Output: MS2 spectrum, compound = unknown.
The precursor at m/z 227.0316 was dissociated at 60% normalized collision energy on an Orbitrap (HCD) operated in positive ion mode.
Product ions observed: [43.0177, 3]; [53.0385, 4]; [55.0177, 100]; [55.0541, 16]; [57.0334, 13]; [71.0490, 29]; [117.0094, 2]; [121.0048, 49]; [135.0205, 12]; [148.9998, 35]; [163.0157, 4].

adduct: [M+H]+
neutral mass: 226.0242
formula: C6H11O7P
groups: carboxylic acid
smiles: O=C(O)CCC(CP(=O)(O)O)C(=O)O
